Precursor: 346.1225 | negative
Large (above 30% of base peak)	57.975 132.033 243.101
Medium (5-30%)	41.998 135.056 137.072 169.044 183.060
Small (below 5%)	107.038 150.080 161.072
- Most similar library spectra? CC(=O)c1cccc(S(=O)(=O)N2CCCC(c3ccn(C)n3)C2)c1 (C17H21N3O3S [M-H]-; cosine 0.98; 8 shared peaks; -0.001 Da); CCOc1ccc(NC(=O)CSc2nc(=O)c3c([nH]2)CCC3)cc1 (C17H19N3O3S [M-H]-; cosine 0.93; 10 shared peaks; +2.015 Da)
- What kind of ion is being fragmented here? [M-H]-
- Monoisotopic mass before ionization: 347.1304
- Which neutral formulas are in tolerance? C14H19F2N3O5 (+1.4 ppm), C17H21N3O3S (-1.7 ppm), C11H24Cl2FN5O2 (+1.9 ppm), C25H17NO (-3.6 ppm), C9H20ClF2N7O3 (+3.9 ppm); 37 CHNOPSFCl formulas within 5 ppm
- So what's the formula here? C17H21N3O3S
- Peaks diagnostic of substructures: 41.998 = cyanate
- In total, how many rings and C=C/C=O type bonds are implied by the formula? 9
- Write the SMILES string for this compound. CCCc1cc(=O)nc(SCC(=O)Nc2ccc(OCC)cc2)[nH]1
- Instrument: Orbitrap ID-X
- Collision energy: NCE 60%
